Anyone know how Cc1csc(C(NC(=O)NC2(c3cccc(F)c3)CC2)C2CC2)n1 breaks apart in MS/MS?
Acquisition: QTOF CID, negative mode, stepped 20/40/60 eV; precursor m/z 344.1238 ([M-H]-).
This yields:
344.1285	13
245.1132	10
245.1102	19	C14H14FN2O-
193.0438	56	C9H9N2OS-
167.0647	13	C8H11N2S-
167.0616	6
150.0742	6
98.0071	100	C4H4NS-
95.0329	4
95.0310	5	C6H4F-
95.0286	12
Collision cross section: 183.7
